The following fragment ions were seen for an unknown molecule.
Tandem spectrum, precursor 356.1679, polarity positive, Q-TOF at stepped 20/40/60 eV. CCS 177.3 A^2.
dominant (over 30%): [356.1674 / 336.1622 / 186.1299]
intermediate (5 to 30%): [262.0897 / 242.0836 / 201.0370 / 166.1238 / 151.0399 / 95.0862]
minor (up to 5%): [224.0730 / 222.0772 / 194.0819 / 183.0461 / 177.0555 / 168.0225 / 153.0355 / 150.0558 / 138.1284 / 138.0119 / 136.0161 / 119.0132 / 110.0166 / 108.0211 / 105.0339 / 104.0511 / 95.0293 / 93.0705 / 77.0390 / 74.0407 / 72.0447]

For [M+H]+ the neutral molecule weighs 356.1679 - 1.0073 = 355.1606.
Considering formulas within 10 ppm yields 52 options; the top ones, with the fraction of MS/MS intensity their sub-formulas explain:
C11H23F2N7O2S +1.2 ppm, 94%
C18H23F2NO4 +3.1 ppm, 100%
C15H28Cl2FN3O +3.6 ppm, 80%
C16H25F4NOS +3.7 ppm, 95%
C14H28ClFN3O2P +4.1 ppm, 86%
Fragment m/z 108.0211 (C6H4O2+) is derivable from C18H23F2NO4 only; C16H25F4NOS lacks the atoms for it.
Scoring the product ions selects C18H23F2NO4 (mass error +3.1 ppm, RDBE 7).
Product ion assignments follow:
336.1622 C18H23FNO4+, loss of hydrogen fluoride (FH)
262.0897 C11H14F2NO4+, loss of C7H10
242.0836 C11H13FNO4+, loss of C7H11F
222.0772 C11H12NO4+, loss of C7H12F2
201.0370 C9H7F2O3+, loss of C9H17NO
95.0862 C7H11+, loss of C11H13F2NO4
Substructure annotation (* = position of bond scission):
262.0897 *OCCN(*)C(=O)c1cccc(OC)c1OC(F)F
201.0370 *C(=O)c1cccc(OC)c1OC(F)F
95.0862 *CC1(*)CCCCC1
Identified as COc1cccc(C(=O)N2CCOC3(CCCCC3)C2)c1OC(F)F (molecular formula C18H23F2NO4).
